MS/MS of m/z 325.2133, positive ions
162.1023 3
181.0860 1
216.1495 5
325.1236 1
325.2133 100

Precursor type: [M+H]+. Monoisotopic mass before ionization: 324.2062. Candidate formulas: C14H29FN2O5 (-0.1 ppm), C18H24N6 (-0.7 ppm), C15H33O5P (-1.7 ppm), C15H30F2N2OS (+4.1 ppm); 12 CHNOPSFCl formulas within 5 ppm. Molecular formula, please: C18H24N6. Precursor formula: C18H25N6+. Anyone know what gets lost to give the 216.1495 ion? C5H7N3. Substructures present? piperidine, pyrimidine. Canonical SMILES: Cc1cc(NC2CCN(c3ncnc4c3CCCC4)CC2)ncn1. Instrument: Orbitrap ID-X. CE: NCE 20%.
